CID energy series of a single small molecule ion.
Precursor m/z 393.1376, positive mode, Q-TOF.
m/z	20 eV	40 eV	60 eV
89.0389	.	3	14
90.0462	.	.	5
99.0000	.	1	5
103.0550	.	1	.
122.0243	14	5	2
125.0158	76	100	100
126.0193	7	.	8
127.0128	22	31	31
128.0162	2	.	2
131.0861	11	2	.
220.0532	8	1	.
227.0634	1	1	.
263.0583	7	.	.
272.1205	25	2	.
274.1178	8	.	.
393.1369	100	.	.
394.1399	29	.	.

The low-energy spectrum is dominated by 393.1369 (C23H22ClN2O2+), the high-energy spectrum by 125.0158 (C7H6Cl+).
adduct	[M+H]+
fragments	131.0861 C10H11+; 125.0158 C7H6Cl+; 122.0243 C6H4NO2+; 89.0389 C7H5+
formula	C23H21ClN2O2
smiles	O=C(NCC1(c2ccccc2)CC1)c1ccc(=O)n(Cc2ccccc2Cl)c1
